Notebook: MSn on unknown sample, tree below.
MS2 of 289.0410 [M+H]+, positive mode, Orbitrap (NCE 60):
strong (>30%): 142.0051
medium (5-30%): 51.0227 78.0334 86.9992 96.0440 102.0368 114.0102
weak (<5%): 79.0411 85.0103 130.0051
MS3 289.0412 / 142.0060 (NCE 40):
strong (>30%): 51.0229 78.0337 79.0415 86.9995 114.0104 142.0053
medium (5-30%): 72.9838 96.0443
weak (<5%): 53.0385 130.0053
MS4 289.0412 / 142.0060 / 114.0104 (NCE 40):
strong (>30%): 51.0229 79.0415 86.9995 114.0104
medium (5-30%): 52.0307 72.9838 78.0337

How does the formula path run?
C11H14ClN2O3S+, minus C5H9NO2S gives C6H5ClNO+, minus CO gives C5H5ClN+
formula	C11H13ClN2O3S
smiles	Cn1cc(Cl)cc1C(=O)NC1(C(=O)O)CCSC1
